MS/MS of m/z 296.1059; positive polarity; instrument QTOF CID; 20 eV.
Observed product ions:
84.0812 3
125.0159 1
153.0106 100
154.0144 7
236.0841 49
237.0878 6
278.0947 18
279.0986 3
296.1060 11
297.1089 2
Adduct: [M+H]+
Neutral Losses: H2O (water) to 278.0947; C2H4O2 (acetic acid) to 236.0841
Formula: C15H18ClNO3
Smiles: Cc1cccc(C(=O)N2CCCCC2CC(=O)O)c1Cl
